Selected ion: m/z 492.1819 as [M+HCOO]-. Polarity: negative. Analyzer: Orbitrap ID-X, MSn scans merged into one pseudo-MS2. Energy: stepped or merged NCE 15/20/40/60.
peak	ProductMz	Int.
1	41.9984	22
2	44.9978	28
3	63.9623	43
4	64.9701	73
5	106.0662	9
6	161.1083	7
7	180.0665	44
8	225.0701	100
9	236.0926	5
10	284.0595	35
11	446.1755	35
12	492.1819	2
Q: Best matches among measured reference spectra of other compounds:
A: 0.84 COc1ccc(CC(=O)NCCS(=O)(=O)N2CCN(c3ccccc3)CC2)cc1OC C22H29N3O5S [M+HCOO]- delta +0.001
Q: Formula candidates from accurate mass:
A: C14H31ClFN7O4S (+1.4 ppm), C19H36ClF2NO2S2 (-1.6 ppm), C22H29N3O5S (+2.0 ppm), C17H27ClF5N5O (+2.8 ppm); 83 CHNOPSFCl formulas within 5 ppm
Q: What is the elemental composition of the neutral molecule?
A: C22H29N3O5S
Q: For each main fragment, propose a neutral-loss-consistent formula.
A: 446.1755 C22H28N3O5S-, 225.0701 C10H13N2O2S-, 180.0665 C9H10NO3-, 64.9701 HO2S-, 63.9623 O2S-
Q: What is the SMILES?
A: C1CN(S(=O)(=O)CCCNC(=O)c2cc(OC)cc(OC)c2)CCN1c1ccccc1
